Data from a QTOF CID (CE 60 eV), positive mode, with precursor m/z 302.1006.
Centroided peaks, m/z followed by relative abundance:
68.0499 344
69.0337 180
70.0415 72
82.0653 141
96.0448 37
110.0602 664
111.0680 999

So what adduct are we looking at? [M+H]+. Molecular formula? C14H14F3NO3. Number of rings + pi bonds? 7. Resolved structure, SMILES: c1(C)oc(COc2ccc(OCC(F)(F)F)cc2)nc1C. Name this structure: 4,5-dimethyl-2-{[4-(2,2,2-trifluoroethoxy)phenoxy]methyl}-1,3-oxazole.
